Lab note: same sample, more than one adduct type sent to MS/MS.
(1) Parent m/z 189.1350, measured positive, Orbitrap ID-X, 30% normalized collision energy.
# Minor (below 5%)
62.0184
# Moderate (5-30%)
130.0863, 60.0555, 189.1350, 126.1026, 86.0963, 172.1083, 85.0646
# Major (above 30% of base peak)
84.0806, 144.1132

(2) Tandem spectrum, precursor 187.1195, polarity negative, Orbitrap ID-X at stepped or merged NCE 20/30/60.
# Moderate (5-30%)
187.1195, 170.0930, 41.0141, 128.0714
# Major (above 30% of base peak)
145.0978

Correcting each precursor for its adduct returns 188.1277 from 189.1350 as [M+H]+; 188.1268 from 187.1195 as [M-H]-.
Q: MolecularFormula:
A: C7H16N4O2
Q: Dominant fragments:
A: from the [M+H]+ precursor, 144.1132 C6H14N3O+; 130.0863 C6H12NO2+; 126.1026 C6H12N3+; 84.0806 C5H10N+; 60.0555 CH6N3+
Q: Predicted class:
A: Amino acids, peptides, and analogues
Q: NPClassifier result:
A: Amino acids and Peptides; Small peptides
Q: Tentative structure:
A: NC(N)=NCCCCC(N)C(=O)O
Q: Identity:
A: L-Homoarginine
